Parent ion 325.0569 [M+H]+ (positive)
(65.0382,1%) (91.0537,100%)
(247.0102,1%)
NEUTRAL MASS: 324.0503
FORMULA: C16H12N4S2
PRECURSOR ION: C16H13N4S2+
FRAGMENTS: 91.0537 C7H7+
SMILES: n1c(-c2ccc3nsnc3c2)csc1NCc1ccccc1
INSTRUMENT: Orbitrap ID-X
COLLISION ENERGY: NCE 45
